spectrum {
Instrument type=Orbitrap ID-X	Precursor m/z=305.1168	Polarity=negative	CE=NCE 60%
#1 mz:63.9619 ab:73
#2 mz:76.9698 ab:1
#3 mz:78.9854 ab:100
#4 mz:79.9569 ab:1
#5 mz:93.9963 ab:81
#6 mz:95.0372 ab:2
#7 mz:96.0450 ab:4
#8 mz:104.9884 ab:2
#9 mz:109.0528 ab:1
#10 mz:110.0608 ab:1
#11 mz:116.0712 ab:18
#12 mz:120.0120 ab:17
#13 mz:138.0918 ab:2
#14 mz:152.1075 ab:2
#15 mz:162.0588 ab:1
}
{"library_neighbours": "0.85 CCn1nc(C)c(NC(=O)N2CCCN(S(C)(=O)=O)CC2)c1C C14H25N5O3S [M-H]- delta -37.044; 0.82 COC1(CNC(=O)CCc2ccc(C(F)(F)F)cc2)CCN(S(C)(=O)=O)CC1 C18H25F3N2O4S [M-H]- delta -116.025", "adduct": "[M-H]-", "formula": "C12H22N2O5S", "fragments": "120.0120 C3H6NO2S-; 116.0712 C5H10NO2-; 93.9963 CH4NO2S-; 78.9854 CH3O2S-; 63.9619 O2S-", "smiles": "CCCN(CC(=O)O)C(=O)C1CCN(S(C)(=O)=O)CC1"}
